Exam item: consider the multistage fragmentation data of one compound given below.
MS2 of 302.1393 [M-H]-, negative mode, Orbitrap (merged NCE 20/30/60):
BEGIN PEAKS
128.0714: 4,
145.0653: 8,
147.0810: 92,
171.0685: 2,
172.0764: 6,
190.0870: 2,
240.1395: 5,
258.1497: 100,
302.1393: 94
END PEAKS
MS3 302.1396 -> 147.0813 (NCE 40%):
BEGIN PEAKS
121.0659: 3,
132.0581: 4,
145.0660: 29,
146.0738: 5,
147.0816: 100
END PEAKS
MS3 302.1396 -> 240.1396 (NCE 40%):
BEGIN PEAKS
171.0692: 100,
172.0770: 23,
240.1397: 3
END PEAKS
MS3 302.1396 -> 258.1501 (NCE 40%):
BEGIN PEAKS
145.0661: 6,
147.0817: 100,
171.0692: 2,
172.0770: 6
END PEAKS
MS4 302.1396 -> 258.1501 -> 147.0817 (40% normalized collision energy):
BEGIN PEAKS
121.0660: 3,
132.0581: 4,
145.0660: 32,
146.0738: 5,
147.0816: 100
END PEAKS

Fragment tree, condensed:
C17H20NO4- -(C7H9NO3)-> C10H11O-
C17H20NO4- -(CH2O3)-> C16H18NO-
C17H20NO4- -(CO2)-> C16H20NO2- -(C6H9NO)-> C10H11O-
Predicted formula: C17H21NO4. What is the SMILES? Cc1cc2c(cc1C)CC(C(=O)N1CCCC(C(=O)O)C1)O2.
